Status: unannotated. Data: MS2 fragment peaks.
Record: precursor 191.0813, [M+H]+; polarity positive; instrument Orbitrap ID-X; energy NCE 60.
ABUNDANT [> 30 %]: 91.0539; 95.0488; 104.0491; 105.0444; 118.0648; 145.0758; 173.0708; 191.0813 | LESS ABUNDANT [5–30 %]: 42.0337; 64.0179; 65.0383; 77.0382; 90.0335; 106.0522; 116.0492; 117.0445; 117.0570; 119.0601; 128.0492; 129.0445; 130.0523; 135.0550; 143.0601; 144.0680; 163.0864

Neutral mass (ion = [M+H]+): 191.0813 - 1.0073 = 190.0740 Da.
We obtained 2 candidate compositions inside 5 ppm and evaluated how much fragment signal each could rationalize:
C10H10N2O2 -1.1 ppm, 100%
C5H11ClN6 +3.4 ppm, 3%
m/z 173.0708 fits C10H10N2O2 (as C10H9N2O+) and rules out C5H11ClN6.
On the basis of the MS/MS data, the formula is C10H10N2O2 (-1.1 ppm; 7 rings and double bonds).
Product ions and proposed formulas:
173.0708 C10H9N2O+, loss of water (H2O)
145.0758 C9H9N2+, loss of formic acid (or H2O + CO) (CH2O2)
135.0550 C7H7N2O+, loss of C3H4O
128.0492 C9H6N+, loss of CH5NO2
117.0445 C7H5N2+, loss of C3H6O2 (methyl acetate or propionic acid)
Cleaved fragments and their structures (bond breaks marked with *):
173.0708 *C(=O)c1ccn2c(C)cc(C)nc12
145.0758 *c1ccn2c(C)cc(C)nc12
Formula C10H10N2O2 - structure Cc1cc(C)n2ccc(C(=O)O)c2n1.
